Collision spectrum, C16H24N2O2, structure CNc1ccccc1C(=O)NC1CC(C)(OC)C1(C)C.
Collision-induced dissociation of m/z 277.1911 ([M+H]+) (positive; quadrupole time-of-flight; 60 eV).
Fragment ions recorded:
- moderate: 89.039 [C7H5+] 132.045 [C8H6NO+] 134.060 [C8H8NO+]
- intense: 77.039 [C6H5+] 79.055 [C6H7+] 91.055 [C7H7+] 106.066 [C7H8N+] 116.050 [C8H6N+]
